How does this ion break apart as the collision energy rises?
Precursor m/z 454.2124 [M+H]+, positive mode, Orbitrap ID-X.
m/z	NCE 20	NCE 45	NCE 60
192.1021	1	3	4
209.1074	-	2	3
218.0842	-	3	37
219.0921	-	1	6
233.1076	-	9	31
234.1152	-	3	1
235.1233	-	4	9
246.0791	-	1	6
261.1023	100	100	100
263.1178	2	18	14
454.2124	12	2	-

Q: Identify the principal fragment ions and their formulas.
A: 263.1178 C17H15N2O+, 261.1023 C17H13N2O+, 233.1076 C16H13N2+, 218.0842 C15H10N2+
Q: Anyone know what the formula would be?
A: C28H27N3O3
Q: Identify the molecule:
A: SIS3 free base
Q: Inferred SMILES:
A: COc1cc2c(cc1OC)CN(C(=O)C=Cc1c(-c3ccccc3)n(C)c3ncccc13)CC2
